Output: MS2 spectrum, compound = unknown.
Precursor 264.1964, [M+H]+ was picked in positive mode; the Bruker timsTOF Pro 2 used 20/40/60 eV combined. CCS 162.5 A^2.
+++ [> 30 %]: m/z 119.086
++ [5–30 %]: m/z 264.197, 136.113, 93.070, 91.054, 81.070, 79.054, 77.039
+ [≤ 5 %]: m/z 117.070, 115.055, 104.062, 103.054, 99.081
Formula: C16H25NO2
Output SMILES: Cc1cccc(CNC2(CCO)CCOCC2)c1C
Can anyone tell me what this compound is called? 2-(4-{[(2,3-dimethylphenyl)methyl]amino}oxan-4-yl)ethan-1-ol
